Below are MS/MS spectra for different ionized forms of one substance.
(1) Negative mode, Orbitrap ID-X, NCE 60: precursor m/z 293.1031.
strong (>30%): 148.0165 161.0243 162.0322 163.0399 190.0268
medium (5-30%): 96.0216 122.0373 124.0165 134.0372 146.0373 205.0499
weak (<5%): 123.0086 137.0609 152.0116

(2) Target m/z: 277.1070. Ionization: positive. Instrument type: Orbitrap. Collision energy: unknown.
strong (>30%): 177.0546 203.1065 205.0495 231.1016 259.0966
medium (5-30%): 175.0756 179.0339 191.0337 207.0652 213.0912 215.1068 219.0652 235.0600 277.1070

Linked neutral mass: 294.1104 from 293.1031 as [M-H]-, 294.1103 from 277.1070 as [M+H-H2O]+
1. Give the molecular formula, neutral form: C15H18O6
2. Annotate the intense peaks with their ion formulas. from the [M-H]- precursor, 190.0268 C10H6O4-, 163.0399 C9H7O3-, 162.0322 C9H6O3-, 161.0243 C9H5O3-, 148.0165 C8H4O3-
3. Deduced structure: C(O)(Cc1cc2cc(OC)cc(O)c2c(=O)o1)CC(C)O
4. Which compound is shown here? 3-(2,4-dihydroxypentyl)-8-hydroxy-6-methoxyisochromen-1-one
